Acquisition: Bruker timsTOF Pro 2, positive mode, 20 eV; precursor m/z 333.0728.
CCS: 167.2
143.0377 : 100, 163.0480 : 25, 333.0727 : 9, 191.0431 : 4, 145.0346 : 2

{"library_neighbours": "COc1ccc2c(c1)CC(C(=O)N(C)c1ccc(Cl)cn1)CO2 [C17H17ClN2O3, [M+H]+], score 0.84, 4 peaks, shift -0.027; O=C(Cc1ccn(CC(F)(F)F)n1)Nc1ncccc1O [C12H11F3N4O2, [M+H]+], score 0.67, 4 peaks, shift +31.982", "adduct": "[M+H]+", "candidate_formulas": "C9H18Cl2N4O5 (+0.3 ppm), C13H12ClF3N4O (+1.1 ppm), C12H19ClF2O4S (-1.6 ppm), C11H16F4N2OS2 (+4.5 ppm), C11H16F3O6P (+5.6 ppm); 98 CHNOPSFCl formulas within 10 ppm", "formula": "C13H12ClF3N4O", "fragments": "163.0480 C6H6F3N2+", "smiles": "CN(C(=O)Cc1ccn(CC(F)(F)F)n1)c1ccc(Cl)cn1"}
